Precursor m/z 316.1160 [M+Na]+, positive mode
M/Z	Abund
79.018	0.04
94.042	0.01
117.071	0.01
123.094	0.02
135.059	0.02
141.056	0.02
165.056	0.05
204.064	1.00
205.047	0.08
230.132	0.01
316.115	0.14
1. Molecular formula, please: C15H19NO5
2. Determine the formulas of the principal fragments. 204.064 C9H11NNaO3+; 165.056 C9H9O3+; 79.018 C5H3O+
3. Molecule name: 2-cyclopropyl-2-[(2,4-dimethoxyphenyl)formamido]propanoic acid
4. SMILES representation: COc1ccc(C(=O)NC(C)(C(=O)O)C2CC2)c(OC)c1
5. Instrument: Bruker timsTOF Pro 2
6. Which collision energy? 20/40/60 eV combined
7. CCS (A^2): 176.7
